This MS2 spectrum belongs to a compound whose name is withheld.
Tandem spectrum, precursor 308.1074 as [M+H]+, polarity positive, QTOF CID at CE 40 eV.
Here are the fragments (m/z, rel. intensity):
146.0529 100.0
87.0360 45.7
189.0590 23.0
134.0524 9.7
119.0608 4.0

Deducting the [M+H]+ adduct from the precursor gives 308.1074 - 1.0073 = 307.1001 Da.
Neutral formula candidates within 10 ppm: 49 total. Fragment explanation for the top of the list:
C14H15ClFN5 +0.4 ppm, 100%
C12H11F2N7O +2.6 ppm, 100%
C15H10FN7 +6.4 ppm, 100%
No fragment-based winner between C12H11F2N7O and C15H10FN7; C12H11F2N7O is assigned (+2.6 ppm, RDBE 10).
Going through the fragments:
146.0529 C5H6F2N3+, loss of C7H6N4O
134.0524 C4H6F2N3+, loss of C8H6N4O
The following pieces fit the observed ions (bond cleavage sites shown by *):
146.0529 *Cc1ncnn1CC(F)F
134.0524 *c1ncnn1CC(F)F
In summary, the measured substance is O=c1n(Cc2ncnn2CC(F)F)nnn1-c1ccccc1, of composition C12H11F2N7O.
